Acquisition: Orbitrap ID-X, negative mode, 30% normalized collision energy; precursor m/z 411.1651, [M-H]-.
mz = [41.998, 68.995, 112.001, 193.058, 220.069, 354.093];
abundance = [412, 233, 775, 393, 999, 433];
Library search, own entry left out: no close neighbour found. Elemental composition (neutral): C19H23F3N4O3. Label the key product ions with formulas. 68.995 CF3-; 41.998 CNO-. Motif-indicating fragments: 41.998 = cyanate. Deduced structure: CCCCOc1ccc(NC(=O)N2CCC(c3nnc(C(F)(F)F)o3)CC2)cc1.
